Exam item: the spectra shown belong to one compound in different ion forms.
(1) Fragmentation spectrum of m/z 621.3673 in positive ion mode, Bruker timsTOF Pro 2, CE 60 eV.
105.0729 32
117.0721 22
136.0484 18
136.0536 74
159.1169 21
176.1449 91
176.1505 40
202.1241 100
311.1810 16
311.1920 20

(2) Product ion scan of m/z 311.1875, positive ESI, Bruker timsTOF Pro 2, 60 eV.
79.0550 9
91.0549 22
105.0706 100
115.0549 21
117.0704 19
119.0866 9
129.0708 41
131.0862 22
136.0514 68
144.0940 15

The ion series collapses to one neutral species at 310.1800 from 621.3673 as [2M+H]+; 310.1802 from 311.1875 as [M+H]+.
{"formula": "C18H22N4O", "fragments": "from the [M+H]+ precursor, 136.0514 C6H6N3O+; 131.0862 C10H11+; 129.0708 C10H9+; 105.0706 C8H9+; 91.0549 C7H7+", "smiles": "c1cccc(C2CCN(C(=O)Nc3ccnnc3C)CC2)c1C"}
